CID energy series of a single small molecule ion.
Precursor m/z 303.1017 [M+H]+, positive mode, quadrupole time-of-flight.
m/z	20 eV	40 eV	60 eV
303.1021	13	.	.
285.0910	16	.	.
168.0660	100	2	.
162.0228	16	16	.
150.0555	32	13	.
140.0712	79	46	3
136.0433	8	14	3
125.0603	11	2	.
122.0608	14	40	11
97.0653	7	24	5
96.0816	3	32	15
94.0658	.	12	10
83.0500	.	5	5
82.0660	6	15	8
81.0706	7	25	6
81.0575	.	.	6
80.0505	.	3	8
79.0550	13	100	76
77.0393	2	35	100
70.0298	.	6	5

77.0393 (C6H5+) becomes the base peak at high energy, while 168.0660 (C8H10NO3+) holds that role at low energy.
{"formula": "C12H18N2O5S", "smiles": "O=C(O)C1C2CCN(C(=O)N3CCS(=O)(=O)CC3)CC21"}
